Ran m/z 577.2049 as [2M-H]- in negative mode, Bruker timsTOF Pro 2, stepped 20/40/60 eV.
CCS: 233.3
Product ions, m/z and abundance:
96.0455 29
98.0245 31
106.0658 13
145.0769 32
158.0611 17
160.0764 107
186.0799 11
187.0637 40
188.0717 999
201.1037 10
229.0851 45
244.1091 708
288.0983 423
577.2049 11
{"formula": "C14H15N3O4", "smiles": "Cc1noc(CCC(=O)Nc2cccc(CC(=O)O)c2)n1", "name": "2-{3-[3-(3-methyl-1,2,4-oxadiazol-5-yl)propanamido]phenyl}acetic acid"}
